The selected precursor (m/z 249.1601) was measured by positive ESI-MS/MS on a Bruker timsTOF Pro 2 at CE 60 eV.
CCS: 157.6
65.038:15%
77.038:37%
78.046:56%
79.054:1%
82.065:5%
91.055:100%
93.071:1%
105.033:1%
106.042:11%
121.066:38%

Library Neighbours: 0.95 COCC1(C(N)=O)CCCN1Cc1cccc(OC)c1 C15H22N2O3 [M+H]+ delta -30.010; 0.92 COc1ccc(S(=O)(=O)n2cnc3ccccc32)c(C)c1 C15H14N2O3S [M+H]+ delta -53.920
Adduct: [M+H]+
Candidate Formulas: C14H20N2O2 (+1.4 ppm), C9H21ClN6 (+4.8 ppm), C13H25ClO2 (-6.0 ppm); 7 CHNOPSFCl formulas within 10 ppm
Formula: C14H20N2O2
Groups: amide, methoxy, tertiary amine, benzene ring, piperidine
Smiles: COc1cccc(CN2CCC(C(N)=O)CC2)c1
